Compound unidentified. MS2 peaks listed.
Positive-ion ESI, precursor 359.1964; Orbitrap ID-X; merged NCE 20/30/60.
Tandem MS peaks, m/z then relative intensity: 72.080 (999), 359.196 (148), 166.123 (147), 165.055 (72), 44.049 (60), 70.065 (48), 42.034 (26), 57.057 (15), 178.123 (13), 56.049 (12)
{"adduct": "[M+H]+", "formula": "C20H26N2O4", "smiles": "COc1ccc(C(=O)NCc2ccc(OCCN(C)C)cc2)cc1OC", "name": "Itopride"}
